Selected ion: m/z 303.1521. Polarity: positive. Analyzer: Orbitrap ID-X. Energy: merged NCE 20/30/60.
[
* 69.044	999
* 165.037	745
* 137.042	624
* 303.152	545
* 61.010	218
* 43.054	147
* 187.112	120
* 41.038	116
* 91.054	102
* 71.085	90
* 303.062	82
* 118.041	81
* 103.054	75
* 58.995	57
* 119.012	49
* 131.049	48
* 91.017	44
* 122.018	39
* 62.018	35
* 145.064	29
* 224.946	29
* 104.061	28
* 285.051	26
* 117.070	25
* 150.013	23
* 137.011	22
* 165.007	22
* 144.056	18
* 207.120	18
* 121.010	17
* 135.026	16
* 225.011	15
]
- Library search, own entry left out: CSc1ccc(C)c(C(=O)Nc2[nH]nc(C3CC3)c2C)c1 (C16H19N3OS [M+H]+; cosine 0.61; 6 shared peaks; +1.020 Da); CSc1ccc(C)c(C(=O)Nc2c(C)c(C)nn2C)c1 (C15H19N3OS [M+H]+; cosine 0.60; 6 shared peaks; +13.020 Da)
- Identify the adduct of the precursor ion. [M+H]+
- Best-fit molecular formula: C17H22N2OS
- Assign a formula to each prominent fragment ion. 187.112 C13H15O+, 165.037 C9H9OS+, 137.042 C8H9S+, 69.044 C3H5N2+, 43.054 C3H7+
- What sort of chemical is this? Phenol ethers
- Inferred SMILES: c1cccc(C(=CSC)n2ccnc2)c1OCCCCC
- Best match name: Neticonazole
